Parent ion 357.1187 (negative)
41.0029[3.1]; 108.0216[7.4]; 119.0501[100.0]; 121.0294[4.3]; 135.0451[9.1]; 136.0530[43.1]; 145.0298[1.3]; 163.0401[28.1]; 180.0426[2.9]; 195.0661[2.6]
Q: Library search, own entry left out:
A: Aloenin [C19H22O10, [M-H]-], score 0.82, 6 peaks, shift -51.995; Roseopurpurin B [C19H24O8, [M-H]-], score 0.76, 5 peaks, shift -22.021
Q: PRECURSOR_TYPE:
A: [M-H]-
Q: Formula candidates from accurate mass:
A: C16H22O9 (-1.1 ppm), C12H22Cl2F2N6 (+2.4 ppm), C20H23ClN2S (-3.0 ppm), C9H18F3N8O2P (+4.8 ppm), C17H18N4O5 (-4.9 ppm); 47 CHNOPSFCl formulas within 5 ppm
Q: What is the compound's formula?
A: C16H22O9
Q: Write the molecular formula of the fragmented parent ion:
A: C16H21O9-
Q: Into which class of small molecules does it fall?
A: Organooxygen compounds / Carbohydrates and carbohydrate conjugates
Q: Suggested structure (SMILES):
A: c1(OC2OC(CO)C(O)C(O)C2O)cccc(CCC(=O)O)c1OC
Q: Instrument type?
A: Orbitrap ID-X
Q: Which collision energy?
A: 60% (normalized)
